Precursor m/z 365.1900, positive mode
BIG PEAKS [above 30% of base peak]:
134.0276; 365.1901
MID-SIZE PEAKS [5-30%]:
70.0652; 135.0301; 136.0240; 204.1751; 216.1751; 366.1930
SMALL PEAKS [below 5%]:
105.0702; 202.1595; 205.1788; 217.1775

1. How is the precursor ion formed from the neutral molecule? [M+H]+
2. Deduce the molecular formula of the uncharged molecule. C19H28N2O3S
3. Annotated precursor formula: C19H29N2O3S+
4. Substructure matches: amide, sulfonamide, benzene ring, piperidine
5. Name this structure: 2-(2-{4-[2-(4-methylphenyl)ethyl]piperidin-1-yl}-2-oxoethyl)-1lambda6,2-thiazolidine-1,1-dione
6. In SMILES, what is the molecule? Cc1ccc(CCC2CCN(C(=O)CN3CCCS3(=O)=O)CC2)cc1
7. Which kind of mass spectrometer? Bruker timsTOF Pro 2
8. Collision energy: 20/40/60 eV combined
9. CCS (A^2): 195.0
